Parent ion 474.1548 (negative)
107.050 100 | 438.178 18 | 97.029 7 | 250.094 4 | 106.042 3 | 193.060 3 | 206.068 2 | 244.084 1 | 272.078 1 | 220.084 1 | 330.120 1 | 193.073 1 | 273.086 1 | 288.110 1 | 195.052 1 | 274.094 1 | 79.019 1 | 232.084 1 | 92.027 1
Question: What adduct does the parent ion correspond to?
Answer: [M+Cl]-
Question: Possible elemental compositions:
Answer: C22H25N5O5 (-0.4 ppm), C12H31F2N7O4S2 (+1.6 ppm), C13H31ClFN5O8 (+2.0 ppm), C17H34ClN5O2S2 (+2.6 ppm); 71 CHNOPSFCl formulas within 5 ppm
Question: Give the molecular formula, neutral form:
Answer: C22H25N5O5
Question: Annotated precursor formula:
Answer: C22H25ClN5O5-
Question: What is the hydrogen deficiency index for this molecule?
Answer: 13
Question: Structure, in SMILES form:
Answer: Cc1ccccc1OCC(O)Cn1c(NCc2ccco2)nc2c1c(=O)n(C)c(=O)n2C
Question: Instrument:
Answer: Orbitrap ID-X, MSn scans merged into one pseudo-MS2
Question: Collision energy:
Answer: stepped or merged NCE 15/20/40/60
